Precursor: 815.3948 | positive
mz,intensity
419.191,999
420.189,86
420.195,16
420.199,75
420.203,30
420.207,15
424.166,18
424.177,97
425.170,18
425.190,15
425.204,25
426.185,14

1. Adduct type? [2M+Na]+
2. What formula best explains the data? C19H24N8O2
3. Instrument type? Bruker timsTOF Pro 2
4. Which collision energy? 40 eV
5. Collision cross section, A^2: 283.0
